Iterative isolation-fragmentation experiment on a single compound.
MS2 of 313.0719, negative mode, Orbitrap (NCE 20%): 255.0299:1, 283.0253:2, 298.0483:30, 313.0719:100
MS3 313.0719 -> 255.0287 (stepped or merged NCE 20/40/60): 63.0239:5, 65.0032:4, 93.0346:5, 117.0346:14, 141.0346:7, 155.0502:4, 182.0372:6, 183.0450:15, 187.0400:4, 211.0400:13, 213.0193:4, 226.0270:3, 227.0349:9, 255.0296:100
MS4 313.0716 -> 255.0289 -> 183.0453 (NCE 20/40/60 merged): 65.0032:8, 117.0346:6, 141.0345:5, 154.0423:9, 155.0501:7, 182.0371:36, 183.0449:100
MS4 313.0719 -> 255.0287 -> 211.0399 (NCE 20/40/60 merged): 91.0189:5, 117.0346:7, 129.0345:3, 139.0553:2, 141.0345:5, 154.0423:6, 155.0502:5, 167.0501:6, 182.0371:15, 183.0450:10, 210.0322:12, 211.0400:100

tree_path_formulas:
C17H13O6- -(C3H6O)-> C14H7O5- -(CO2)-> C13H7O3-
Adduct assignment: [M-H]-. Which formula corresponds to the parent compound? C17H14O6. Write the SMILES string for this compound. COc1ccc(-c2oc3cc(O)cc(O)c3c(=O)c2OC)cc1. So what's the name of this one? Ermanin. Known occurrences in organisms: Tanacetum microphyllum, Agnorhiza bolanderi, among others.
